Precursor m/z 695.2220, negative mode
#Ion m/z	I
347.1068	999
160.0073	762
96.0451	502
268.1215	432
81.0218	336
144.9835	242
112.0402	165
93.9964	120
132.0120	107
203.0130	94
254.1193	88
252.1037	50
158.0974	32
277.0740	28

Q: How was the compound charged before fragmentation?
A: [2M-H]-
Q: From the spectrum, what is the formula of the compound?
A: C17H20N2O4S
Q: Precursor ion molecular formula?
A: C34H39N4O8S2-
Q: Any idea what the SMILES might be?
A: c1(C(=O)NC2CCCCc3ccccc32)ccc(S(=O)(=O)NC)o1
Q: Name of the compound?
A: 5-(methylsulfamoyl)-N-{6,7,8,9-tetrahydro-5H-benzo[7]annulen-5-yl}furan-2-carboxamide
Q: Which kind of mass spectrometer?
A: Bruker timsTOF Pro 2
Q: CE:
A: 60 eV
Q: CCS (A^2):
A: 247.7
